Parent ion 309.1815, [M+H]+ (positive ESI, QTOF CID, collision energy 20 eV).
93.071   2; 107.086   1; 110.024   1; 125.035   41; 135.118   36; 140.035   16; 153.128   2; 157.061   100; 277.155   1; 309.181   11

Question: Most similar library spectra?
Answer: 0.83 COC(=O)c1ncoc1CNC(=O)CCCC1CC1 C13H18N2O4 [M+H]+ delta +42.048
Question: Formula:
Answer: C16H24N2O4
Question: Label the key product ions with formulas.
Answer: 157.061 C6H9N2O3+, 140.035 C6H6NO3+, 135.118 C10H15+, 125.035 C5H5N2O2+
Question: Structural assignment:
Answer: COC(=O)c1ncoc1CNC(=O)CCCC1CCCCC1
